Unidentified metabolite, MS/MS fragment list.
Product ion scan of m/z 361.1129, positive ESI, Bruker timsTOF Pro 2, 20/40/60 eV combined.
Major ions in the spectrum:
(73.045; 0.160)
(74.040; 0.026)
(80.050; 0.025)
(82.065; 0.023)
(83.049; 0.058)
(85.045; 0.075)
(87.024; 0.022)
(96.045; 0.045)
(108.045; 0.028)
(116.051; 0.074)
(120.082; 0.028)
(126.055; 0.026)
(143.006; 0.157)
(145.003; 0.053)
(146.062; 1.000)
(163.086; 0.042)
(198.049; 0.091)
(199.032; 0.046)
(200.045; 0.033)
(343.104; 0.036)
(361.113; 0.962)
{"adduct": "[M+H]+", "precursor_ion": "C16H20ClF2N2O3+", "formula": "C16H19ClF2N2O3", "rdbe": "7", "smiles": "O=C(NC1CCOC1c1ccc(Cl)c(F)c1)N1CCC(F)(CO)C1", "name": "rac-N-[(2R,3S)-2-(4-chloro-3-fluorophenyl)oxolan-3-yl]-3-fluoro-3-(hydroxymethyl)pyrrolidine-1-carboxamide"}
